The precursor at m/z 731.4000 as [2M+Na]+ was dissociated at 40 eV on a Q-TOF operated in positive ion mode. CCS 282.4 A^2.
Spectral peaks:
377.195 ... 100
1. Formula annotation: C20H26N4O2
2. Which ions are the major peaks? 377.195 C20H26N4NaO2+
